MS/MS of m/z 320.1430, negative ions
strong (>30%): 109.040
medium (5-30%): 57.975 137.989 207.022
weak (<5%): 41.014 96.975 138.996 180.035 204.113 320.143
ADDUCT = [M-H]-
FORMULA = C16H23N3O2S
FRAGMENTS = 207.022 C9H7N2O2S-; 137.989 C5H2N2OS-
SMILES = CCC1CCCCN1C(=O)Cc1csc(NC(=O)C2CC2)n1
INSTRUMENT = Orbitrap ID-X
COLLISION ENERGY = 60% (normalized)
